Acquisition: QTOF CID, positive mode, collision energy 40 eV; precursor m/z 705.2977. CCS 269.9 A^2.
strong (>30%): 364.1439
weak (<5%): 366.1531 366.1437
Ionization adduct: [2M+Na]+. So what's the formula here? C19H20FN3O2. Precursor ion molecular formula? C38H40F2N6NaO4+.
